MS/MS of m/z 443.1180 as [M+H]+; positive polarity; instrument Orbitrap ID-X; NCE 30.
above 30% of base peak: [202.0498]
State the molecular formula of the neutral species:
C24H18N4O3S
Neutral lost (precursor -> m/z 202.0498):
C13H11N3S
Annotation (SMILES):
O=C(c1ccc(N2C(=O)CCC2=O)cc1)N(Cc1ccccn1)c1nc2ccccc2s1
